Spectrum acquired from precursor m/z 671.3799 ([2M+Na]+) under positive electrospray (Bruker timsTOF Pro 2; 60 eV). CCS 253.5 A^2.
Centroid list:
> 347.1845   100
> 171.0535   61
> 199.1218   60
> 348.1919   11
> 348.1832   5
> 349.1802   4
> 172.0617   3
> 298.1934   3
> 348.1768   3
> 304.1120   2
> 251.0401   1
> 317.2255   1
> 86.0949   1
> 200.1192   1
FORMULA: C19H24N4O
FRAGMENTS: 347.1845 C19H24N4NaO+, 298.1934 C18H24N3O+, 199.1218 C13H15N2+, 171.0535 C8H8N2NaO+
RDBE: 10
SMILES: CC(NC(=O)N1Cc2ccccc2N(C)CC1C)c1ccccn1
NAME: 1,3-dimethyl-N-[1-(pyridin-2-yl)ethyl]-2,3,4,5-tetrahydro-1H-1,4-benzodiazepine-4-carboxamide
